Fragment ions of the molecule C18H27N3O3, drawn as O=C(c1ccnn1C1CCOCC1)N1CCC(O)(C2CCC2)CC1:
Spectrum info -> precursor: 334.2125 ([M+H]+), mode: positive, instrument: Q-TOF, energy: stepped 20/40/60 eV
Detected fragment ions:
strong (>30%): 334.213 232.145 95.025
medium (5-30%): 316.202 124.051 121.102 112.052 93.071
CCS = 183.4
